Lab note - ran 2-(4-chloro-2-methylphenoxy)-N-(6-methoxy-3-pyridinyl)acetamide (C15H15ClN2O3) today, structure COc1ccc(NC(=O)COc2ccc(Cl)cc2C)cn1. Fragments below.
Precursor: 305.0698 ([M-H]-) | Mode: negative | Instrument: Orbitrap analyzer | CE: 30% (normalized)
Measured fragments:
m/z 124.040;0.04 141.010;1.00 232.040;0.12 247.063;0.23[C13H12ClN2O-] 305.069;0.03[C15H14ClN2O3-].
